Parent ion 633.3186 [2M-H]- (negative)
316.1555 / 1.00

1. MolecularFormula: C18H23NO4
2. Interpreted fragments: 316.1555 C18H22NO4-
3. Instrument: Bruker timsTOF Pro 2
4. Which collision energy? 20 eV
5. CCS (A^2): 249.4
